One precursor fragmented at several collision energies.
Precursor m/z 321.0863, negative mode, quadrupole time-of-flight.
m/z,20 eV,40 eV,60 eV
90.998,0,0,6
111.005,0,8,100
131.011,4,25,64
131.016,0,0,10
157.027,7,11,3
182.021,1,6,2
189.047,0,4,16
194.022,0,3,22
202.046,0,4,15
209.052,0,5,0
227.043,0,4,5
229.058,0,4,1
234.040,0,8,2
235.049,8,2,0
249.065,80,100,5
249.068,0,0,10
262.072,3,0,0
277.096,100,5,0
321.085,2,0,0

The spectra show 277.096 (C15H12F3N2-) as the strongest signal at low energy, with 111.005 (C6HF2-) taking its place at high energy.
1. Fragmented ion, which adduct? [M-H]-
2. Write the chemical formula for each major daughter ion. 277.096 C15H12F3N2-; 249.065 C13H8F3N2-; 157.027 C8H4F3-; 131.011 C6H2F3-; 111.005 C6HF2-
3. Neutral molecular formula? C16H13F3N2O2
4. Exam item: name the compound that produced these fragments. 4-(propan-2-yl)-2-[2-(3,4,5-trifluorophenyl)ethenyl]pyrimidine-5-carboxylic acid
5. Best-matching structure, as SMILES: CC(C)c1nc(C=Cc2cc(F)c(F)c(F)c2)ncc1C(=O)O
